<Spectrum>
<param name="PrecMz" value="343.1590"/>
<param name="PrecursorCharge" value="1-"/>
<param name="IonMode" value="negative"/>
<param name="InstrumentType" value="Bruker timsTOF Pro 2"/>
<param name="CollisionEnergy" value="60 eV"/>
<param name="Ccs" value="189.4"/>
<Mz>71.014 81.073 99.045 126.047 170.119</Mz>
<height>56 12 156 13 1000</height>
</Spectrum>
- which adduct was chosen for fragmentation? [M-H]-
- Formula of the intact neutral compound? C15H22F2N4O3
- Canonical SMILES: C(=O)(O)C1CC(C(C)NC(=O)Nc2cnn(C)c2C(F)F)C1(C)C
